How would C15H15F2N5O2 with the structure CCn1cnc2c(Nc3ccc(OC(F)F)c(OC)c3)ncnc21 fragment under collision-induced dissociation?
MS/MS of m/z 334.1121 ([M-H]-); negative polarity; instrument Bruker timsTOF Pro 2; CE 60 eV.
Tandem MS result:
│ m/z │ rel_int │
│ 117.0211 │ 89 │
│ 182.0467 │ 14 │
│ 183.0535 │ 13 │
│ 184.0624 │ 22 │
│ 194.0436 │ 13 │
│ 205.0409 │ 15 │
│ 212.0577 │ 88 │
│ 212.0905 │ 28 │
│ 221.0356 │ 32 │
│ 234.0786 │ 27 │
│ 239.0461 │ 78 │
│ 240.0530 │ 100 │
│ 240.0894 │ 36 │
│ 268.0844 │ 72 │
│ 269.0922 │ 15 │
│ 278.0686 │ 16 │
Ion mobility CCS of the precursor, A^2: 180.8
